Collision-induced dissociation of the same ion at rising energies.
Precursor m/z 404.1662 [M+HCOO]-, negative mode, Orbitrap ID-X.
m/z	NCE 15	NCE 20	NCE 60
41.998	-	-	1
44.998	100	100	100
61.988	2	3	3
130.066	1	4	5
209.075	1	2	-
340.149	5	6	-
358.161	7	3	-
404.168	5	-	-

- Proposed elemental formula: C19H25N3O2S
- Structure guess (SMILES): CC(C)(C)c1nc(CCNC(=O)NC2c3ccccc3CC2O)cs1
